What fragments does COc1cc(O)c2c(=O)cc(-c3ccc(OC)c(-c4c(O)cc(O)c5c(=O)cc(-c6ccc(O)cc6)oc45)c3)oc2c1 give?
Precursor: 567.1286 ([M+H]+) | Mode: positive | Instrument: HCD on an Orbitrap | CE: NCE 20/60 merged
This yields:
- minor (0-5%): 65.0383 [C5H5+],111.0438,311.0928,535.1048 [C31H19O9+]
- intermediate (5-30%): 167.0339,431.0786 [C24H15O8+],567.1286 [C32H23O10+]
- dominant (30-100%): 121.0282
